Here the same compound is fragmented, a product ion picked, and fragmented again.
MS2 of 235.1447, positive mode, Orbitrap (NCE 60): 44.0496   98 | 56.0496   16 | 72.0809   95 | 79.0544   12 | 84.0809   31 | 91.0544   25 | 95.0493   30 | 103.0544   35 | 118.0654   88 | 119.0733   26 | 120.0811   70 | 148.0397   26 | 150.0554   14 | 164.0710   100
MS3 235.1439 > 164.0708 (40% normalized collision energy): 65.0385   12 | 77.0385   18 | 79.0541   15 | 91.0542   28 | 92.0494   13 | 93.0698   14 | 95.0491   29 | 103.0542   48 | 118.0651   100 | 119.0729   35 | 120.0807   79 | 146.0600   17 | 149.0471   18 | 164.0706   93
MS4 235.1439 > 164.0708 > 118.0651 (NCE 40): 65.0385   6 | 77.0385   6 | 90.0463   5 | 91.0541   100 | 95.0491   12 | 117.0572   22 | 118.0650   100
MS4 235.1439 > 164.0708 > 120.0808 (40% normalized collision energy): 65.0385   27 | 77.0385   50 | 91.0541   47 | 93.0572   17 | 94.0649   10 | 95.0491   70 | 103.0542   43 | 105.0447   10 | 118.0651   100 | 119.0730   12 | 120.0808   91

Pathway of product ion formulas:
C13H19N2O2+ -(C4H9N)-> C9H10NO2+ -(CH2O2)-> C8H8N+
C13H19N2O2+ -(C4H9N)-> C9H10NO2+ -(CO2)-> C8H10N+
{"adduct": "[M+H]+", "formula": "C13H18N2O2", "name": "4-(4-ETHYLPIPERAZIN-1-YL)BENZOIC ACID", "smiles": "CCN1CCN(c2ccc(C(=O)O)cc2)CC1"}
